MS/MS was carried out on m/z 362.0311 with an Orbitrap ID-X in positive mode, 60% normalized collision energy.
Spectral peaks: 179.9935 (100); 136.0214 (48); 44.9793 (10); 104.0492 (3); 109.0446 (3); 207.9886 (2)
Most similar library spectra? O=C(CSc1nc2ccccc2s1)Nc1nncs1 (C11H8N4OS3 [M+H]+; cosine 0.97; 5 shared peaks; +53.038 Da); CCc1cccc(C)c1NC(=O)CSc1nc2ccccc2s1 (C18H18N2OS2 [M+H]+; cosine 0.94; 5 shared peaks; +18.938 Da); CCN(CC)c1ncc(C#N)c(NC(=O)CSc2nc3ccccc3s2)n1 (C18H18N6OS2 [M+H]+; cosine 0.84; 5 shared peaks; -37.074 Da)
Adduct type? [M+H]+
Candidate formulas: C17H12FNO3S2 (-1.2 ppm), C18H5F2N5S (+1.2 ppm), C10H15ClF2N3O3PS (+2.7 ppm), C11H18Cl2FN3OS2 (-3.9 ppm), C19H7NO7 (+4.4 ppm); 70 CHNOPSFCl formulas within 5 ppm
Molecular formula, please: C17H12FNO3S2
Formula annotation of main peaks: 179.9935 C8H6NS2+; 136.0214 C7H6NS+; 44.9793 CHS+
Key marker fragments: 109.0446 = fluorobenzyl
RDBE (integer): 12
Top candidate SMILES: O=C(CSc1nc2ccccc2s1)OCC(=O)c1ccc(F)cc1
